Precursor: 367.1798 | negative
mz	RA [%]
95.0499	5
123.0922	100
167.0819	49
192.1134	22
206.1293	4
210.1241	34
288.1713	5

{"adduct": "[M-H]-", "formula": "C17H28N4O3S", "fragments": "288.1713 C16H22N3O2-; 210.1241 C10H16N3O2-; 192.1134 C10H14N3O-; 123.0922 C7H11N2-; 95.0499 C6H7O-", "smiles": "O=S1(=NC)CCC2(CC1)CN(C(=O)c1nc[nH]c1C(C)(C)C)CCO2", "instrument": "Orbitrap ID-X", "collision_energy": "NCE 45%"}
